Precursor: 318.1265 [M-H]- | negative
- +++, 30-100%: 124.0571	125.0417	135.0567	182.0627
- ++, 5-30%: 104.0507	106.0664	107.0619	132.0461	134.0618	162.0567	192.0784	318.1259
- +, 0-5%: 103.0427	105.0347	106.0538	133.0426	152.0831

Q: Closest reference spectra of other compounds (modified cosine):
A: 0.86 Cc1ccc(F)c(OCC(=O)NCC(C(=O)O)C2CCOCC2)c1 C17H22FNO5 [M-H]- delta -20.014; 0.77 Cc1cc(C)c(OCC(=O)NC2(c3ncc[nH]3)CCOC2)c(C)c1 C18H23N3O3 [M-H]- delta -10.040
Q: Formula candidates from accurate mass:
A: C8H20ClF2N7O2 (+0.8 ppm), C16H18FN3O3 (+1.7 ppm), C11H19ClFN7O (+4.4 ppm), C14H18ClN7 (+8.0 ppm), C9H23F2N5OS2 (+8.0 ppm); 43 CHNOPSFCl formulas within 10 ppm
Q: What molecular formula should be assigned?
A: C16H18FN3O3
Q: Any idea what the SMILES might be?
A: Cc1ccc(F)c(OCC(=O)NC2(c3ncc[nH]3)CCOC2)c1
Q: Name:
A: 2-(2-fluoro-5-methylphenoxy)-N-[3-(1H-imidazol-2-yl)oxolan-3-yl]acetamide
Q: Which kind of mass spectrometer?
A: Bruker timsTOF Pro 2
Q: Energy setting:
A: stepped 20/40/60 eV
Q: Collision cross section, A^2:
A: 170.8
